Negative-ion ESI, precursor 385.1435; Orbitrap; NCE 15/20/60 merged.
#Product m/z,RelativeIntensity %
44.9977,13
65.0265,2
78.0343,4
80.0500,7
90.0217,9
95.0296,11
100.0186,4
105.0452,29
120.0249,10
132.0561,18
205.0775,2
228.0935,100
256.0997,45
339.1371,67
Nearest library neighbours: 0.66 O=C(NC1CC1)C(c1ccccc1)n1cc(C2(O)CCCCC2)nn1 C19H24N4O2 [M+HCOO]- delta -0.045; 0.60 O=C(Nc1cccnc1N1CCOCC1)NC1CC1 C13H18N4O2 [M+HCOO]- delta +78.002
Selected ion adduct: [M+HCOO]-
Possible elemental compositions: C14H26FO6P (+0.6 ppm), C9H19ClF2N10 (+0.7 ppm), C16H24N2O4S (-1.1 ppm), C17H17FN6O (+1.5 ppm), C18H25ClO4 (+3.4 ppm); 30 CHNOPSFCl formulas within 5 ppm
From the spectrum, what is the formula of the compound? C17H17FN6O
Calc. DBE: 12
Connectivity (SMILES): Cn1cc(-c2cn(C(C(=O)NC3CC3)c3ccc(F)cc3)nn2)cn1
